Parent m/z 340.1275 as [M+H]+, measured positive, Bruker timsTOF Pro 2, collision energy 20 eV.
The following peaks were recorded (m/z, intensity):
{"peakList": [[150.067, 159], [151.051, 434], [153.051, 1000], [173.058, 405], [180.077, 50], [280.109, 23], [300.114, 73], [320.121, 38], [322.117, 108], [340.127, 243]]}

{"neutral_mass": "339.1195", "precursor_ion": "C16H17F3N3O2+", "fragments": "322.117 C16H15F3N3O+, 173.058 C9H8F3+, 153.051 C9H7F2+, 151.051 C7H7N2O2+, 150.067 C7H8N3O+", "neutral_losses": "H2O (water) to 322.117", "formula": "C16H16F3N3O2", "rdbe": "9", "groups": "amide, benzene ring, trifluoromethyl", "smiles": "Cc1n[nH]c(=O)c(C(=O)NCCc2ccc(C(F)(F)F)cc2)c1C"}
